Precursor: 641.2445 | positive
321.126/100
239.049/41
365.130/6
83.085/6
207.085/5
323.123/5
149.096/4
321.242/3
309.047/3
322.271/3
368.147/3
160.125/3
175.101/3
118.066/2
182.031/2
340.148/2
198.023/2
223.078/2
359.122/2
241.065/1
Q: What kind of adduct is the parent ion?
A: [2M+H]+
Q: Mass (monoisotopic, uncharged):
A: 320.1195
Q: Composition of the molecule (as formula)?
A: C16H20N2O3S
Q: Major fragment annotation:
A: 321.126 C16H21N2O3S+, 207.085 C12H15OS+, 83.085 C6H11+
Q: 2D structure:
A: Cc1nonc1CS(=O)(=O)c1ccc(C2CCCCC2)cc1
Q: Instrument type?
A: Bruker timsTOF Pro 2
Q: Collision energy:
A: 40 eV
Q: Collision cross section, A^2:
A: 266.8
